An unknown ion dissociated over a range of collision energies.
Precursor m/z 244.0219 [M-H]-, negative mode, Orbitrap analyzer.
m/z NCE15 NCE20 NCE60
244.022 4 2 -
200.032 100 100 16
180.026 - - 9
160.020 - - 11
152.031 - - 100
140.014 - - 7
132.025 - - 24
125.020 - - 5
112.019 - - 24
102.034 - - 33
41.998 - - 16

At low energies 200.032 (C9H5F3NO-) dominates the spectrum; 152.031 (C8H4F2N-) does so at high energies.
- MolecularFormula: C10H6F3NO3
- Best-matching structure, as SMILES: Cc1cc(C(F)(F)F)c2cc(C(=O)O)oc2n1
